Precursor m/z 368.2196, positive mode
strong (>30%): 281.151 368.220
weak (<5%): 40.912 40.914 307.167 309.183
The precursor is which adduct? [M+H]+
Formulas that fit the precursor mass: C19H25N7O (+0.7 ppm), C16H26FN7O2 (-2.4 ppm), C17H30N5O2P (-3.8 ppm), C18H30ClN5O (-4.3 ppm), C16H31F2N3O2S (+5.0 ppm); 21 CHNOPSFCl formulas within 5 ppm
Determine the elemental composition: C19H25N7O
Fragment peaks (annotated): 281.151 C15H17N6+
Determine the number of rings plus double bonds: 11
Which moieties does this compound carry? alcohol, tertiary amine, aniline nitrogen, benzene ring, piperazine, pyrazole, pyrimidine
Connectivity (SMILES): Cc1ccccc1Nc1nc(N2CCN(CCO)CC2)nc2c1cnn2C
Which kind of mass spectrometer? Orbitrap ID-X
CE: NCE 20
